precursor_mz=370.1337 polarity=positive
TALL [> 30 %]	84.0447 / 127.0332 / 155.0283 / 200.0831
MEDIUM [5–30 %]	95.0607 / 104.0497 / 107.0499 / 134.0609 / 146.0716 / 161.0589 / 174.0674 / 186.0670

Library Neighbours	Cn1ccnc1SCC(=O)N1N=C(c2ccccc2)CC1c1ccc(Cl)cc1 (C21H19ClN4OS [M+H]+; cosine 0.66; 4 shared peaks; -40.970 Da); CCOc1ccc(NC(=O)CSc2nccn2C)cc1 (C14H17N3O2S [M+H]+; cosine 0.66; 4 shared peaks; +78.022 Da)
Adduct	[M+H]+
Formula	C18H19N5O2S
Precursor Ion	C18H20N5O2S+
Fragments	200.0831 C11H10N3O+, 155.0283 C6H7N2OS+, 127.0332 C5H7N2S+
Name	2-({[5-(2-methoxyphenyl)-4-(prop-2-en-1-yl)-4H-1,2,4-triazol-3-yl]sulfanyl}methyl)-6-methylpyrimidin-4-ol
Smiles	C=CCn1c(SCc2nc(C)cc(O)n2)nnc1-c1ccccc1OC
Instrument	Bruker timsTOF Pro 2
Collision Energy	60 eV
Ccs	186.4
